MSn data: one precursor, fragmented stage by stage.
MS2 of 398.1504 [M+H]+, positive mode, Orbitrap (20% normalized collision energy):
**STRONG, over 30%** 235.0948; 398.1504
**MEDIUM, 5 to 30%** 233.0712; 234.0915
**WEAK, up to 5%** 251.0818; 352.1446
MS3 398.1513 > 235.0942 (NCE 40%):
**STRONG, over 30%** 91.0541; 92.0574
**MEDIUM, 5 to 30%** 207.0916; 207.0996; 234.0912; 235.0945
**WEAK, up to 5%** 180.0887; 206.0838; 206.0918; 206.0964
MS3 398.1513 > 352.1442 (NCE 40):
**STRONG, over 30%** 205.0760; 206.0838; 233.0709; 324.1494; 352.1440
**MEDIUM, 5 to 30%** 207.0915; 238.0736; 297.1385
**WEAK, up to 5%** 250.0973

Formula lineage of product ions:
C24H20N3O3+ -(CH2O2)-> C23H18N3O+
1. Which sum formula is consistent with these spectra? C24H19N3O3
2. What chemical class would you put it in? Amino acids, peptides, and analogues
3. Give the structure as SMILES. O=C(NC(Cc1ccccc1)C(=O)O)c1cc(-c2ccccn2)nc2ccccc12
